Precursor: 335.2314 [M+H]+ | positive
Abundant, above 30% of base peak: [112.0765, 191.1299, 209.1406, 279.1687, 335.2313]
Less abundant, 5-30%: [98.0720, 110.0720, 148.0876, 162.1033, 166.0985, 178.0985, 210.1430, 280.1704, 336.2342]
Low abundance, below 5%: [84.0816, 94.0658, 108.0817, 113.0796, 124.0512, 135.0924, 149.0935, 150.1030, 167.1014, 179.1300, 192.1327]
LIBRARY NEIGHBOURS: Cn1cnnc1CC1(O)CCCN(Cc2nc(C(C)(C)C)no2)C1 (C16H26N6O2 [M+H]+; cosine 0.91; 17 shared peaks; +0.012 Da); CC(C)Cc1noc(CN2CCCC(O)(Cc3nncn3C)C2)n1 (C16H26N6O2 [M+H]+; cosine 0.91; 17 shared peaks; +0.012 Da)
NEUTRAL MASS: 334.2230
FORMULA: C15H26N8O
PRECURSOR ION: C15H27N8O+
FRAGMENTS: 279.1687 C11H19N8O+; 209.1406 C10H17N4O+; 191.1299 C10H15N4+; 178.0985 C9H12N3O+; 166.0985 C8H12N3O+; 148.0876 C8H10N3+; 112.0765 C6H10NO+; 98.0720 C4H8N3+
SMILES: Cn1cnnc1CC1(O)CCCN(Cc2nnnn2C(C)(C)C)C1
NAME: 1-[(1-tert-butyl-1H-1,2,3,4-tetrazol-5-yl)methyl]-3-[(4-methyl-4H-1,2,4-triazol-3-yl)methyl]piperidin-3-ol
INSTRUMENT: Bruker timsTOF Pro 2
COLLISION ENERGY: stepped 20/40/60 eV
CCS: 178.8
